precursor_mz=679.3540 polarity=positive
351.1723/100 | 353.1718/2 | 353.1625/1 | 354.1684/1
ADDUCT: [2M+Na]+
FORMULA: C16H28N2O3S
INSTRUMENT: Bruker timsTOF Pro 2
COLLISION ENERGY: 20 eV
CCS: 259.6
